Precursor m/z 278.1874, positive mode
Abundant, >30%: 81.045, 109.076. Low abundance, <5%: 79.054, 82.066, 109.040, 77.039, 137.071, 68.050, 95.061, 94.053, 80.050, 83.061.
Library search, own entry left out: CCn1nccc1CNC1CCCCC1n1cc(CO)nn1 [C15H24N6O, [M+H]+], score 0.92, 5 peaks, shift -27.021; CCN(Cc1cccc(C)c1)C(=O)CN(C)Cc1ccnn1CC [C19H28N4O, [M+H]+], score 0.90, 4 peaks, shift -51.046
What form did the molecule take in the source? [M+H]+
Exact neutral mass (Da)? 277.1790
Formula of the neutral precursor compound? C15H23N3O2
Structure, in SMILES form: CCn1cc(CC(=O)N2CCOCC2C2CCC2)cn1
Instrument: Bruker timsTOF Pro 2
CE: 60 eV
